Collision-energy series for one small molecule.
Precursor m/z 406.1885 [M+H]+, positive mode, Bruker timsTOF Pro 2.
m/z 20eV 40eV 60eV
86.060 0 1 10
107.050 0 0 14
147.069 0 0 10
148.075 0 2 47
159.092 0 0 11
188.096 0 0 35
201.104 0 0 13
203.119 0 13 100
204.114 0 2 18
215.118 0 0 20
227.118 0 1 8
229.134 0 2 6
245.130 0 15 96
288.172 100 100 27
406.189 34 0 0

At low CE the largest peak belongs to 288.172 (C16H22N3O2+); by high CE, 203.119 (C12H15N2O+) is largest.
fragments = 288.172 C16H22N3O2+; 245.130 C14H17N2O2+; 215.118 C13H15N2O+; 203.119 C12H15N2O+; 201.104 C12H13N2O+; 159.092 C10H11N2+; 148.075 C9H10NO+; 107.050 C7H7O+
formula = C22H23N5O3
smiles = COc1cccc(-n2nc(C)c(C3COCCN3C(=O)c3ccc(C#N)[nH]3)c2C)c1
